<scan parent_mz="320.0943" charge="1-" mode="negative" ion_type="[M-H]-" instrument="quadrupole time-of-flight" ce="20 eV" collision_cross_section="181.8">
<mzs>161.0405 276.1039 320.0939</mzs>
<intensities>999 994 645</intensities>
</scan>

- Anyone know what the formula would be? C16H16FNO5
- Assigned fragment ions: 276.1039 C15H15FNO3-; 161.0405 C10H6FO-
- Parent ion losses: CO2 (carbon dioxide) to 276.1039
- Canonical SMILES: c1(F)ccc(-c2ccc(C(=O)NC(CCOC)C(=O)O)o2)cc1
